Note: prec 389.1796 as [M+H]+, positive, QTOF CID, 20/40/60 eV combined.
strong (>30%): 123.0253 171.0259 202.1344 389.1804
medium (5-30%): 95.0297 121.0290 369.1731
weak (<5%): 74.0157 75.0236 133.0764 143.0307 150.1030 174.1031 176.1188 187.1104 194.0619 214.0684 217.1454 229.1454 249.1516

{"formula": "C20H22F2N4O2", "smiles": "O=C(c1ccccc1OC(F)F)N1CCN(c2ncc3c(n2)CCCC3)CC1"}
